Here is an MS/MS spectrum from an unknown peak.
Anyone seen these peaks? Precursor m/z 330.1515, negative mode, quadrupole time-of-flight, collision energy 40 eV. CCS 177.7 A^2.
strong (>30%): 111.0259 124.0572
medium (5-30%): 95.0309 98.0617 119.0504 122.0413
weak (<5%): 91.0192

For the [M-H]- case the neutral comes to 330.1515 + 1.0073 = 331.1588 Da.
formula_candidates=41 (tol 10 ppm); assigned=C19H22FNO3; error=+1.2 ppm; rdbe=9
Given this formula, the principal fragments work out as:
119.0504 C8H7O-, loss of C11H14FNO2
111.0259 C6H4FO-, loss of C13H17NO2
98.0617 C5H8NO-, loss of C14H13FO2
95.0309 C6H4F-, loss of C13H17NO3
Structural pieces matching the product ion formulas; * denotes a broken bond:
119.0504 *CCc1ccccc1O
111.0259 *Oc1ccc(F)cc1
98.0617 *N(C)C(=O)C(*)(C)C
95.0309 *c1ccc(F)cc1
The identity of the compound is CN(CCc1ccccc1O)C(=O)C(C)(C)Oc1ccc(F)cc1, formula C19H22FNO3.
